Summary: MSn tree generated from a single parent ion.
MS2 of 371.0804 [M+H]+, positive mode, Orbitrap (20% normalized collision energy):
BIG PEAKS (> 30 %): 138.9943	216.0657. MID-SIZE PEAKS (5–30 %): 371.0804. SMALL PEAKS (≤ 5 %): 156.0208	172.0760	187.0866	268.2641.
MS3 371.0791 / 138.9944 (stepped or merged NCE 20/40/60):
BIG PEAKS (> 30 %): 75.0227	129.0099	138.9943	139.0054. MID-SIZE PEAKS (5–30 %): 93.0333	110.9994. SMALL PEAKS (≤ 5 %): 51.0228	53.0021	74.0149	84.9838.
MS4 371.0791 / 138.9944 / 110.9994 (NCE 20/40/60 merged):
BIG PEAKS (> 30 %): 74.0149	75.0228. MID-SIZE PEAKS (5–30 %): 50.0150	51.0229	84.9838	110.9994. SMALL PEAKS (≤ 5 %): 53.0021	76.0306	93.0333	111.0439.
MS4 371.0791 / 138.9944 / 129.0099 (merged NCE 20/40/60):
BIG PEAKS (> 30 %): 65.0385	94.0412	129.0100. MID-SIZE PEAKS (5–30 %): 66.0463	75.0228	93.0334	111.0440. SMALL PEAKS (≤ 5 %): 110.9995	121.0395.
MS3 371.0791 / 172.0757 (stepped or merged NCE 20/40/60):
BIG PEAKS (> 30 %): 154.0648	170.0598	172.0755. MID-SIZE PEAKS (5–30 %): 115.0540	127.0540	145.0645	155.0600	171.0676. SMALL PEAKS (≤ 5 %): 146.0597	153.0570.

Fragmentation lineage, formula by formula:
C19H16ClN2O4+, minus C12H12N2O3 gives C7H4ClO+, minus CO gives C6H4Cl+
C19H16ClN2O4+, minus C8H6ClNO3 gives C11H10NO+
{"formula": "C19H15ClN2O4", "smiles": "O=C(NC(Cc1cc(=O)[nH]c2ccccc12)C(=O)O)c1ccc(Cl)cc1", "name": "rebamipide"}
